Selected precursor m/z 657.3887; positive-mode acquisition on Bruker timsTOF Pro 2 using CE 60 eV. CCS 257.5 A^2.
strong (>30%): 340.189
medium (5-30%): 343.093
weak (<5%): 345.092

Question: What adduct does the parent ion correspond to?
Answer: [2M+Na]+
Question: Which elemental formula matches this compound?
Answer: C19H27NO3
Question: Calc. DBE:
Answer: 7
